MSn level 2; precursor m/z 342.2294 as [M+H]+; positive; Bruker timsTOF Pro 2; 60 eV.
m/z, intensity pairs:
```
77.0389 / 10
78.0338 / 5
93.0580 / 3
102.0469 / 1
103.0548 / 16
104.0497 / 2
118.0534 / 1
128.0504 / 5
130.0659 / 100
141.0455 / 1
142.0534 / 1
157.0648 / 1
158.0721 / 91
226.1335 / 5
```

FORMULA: C19H27N5O
PRECURSOR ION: C19H28N5O+
SMILES: CC(C)NC(=O)CNCc1cn(C2CCCC2)nc1-c1ccccn1
